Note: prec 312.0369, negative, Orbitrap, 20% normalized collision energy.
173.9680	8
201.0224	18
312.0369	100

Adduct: [M-H]-
Candidate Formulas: C10H11ClF3N3O3 (+0.2 ppm), C13H15NO4S2 (-0.2 ppm), C15H14Cl2FNO (+1.7 ppm); 31 CHNOPSFCl formulas within 5 ppm
Formula: C13H15NO4S2
Smiles: COc1ccc(S(=O)(=O)NCc2cccs2)cc1OC
Name: 3,4-dimethoxy-N-(2-thienylmethyl)benzenesulfonamide
